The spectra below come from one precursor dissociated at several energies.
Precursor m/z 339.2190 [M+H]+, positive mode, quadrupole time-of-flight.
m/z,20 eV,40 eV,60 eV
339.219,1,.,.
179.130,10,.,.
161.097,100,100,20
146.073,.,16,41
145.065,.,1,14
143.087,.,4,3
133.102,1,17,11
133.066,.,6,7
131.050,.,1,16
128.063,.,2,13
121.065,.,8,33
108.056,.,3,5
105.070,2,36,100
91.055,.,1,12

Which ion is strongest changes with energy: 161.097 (C11H13O+) at the low end, 105.070 (C8H9+) at the high end.
Formula: C20H26N4O
Smiles: Cc1ccc2c(c1)C(NC1CCN(c3ncccn3)CC1)CCCO2
